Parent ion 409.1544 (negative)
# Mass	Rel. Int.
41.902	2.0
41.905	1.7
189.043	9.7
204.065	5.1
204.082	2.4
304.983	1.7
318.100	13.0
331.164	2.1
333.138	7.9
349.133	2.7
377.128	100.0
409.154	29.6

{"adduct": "[M-H]-", "formula": "C26H22N2O3", "precursor_ion": "C26H21N2O3-", "fragments": "377.128 C25H17N2O2-, 318.100 C19H14N2O3-, 189.043 C10H7NO3-", "class": "Organic acids and derivatives > Carboxylic acids and derivatives > Amino acids, peptides, and analogues", "smiles": "COC(=O)C(Cc1ccccc1)NC(=O)c1cc(-c2ccccc2)nc2ccccc12", "instrument": "Orbitrap ID-X", "collision_energy": "20% (normalized)"}
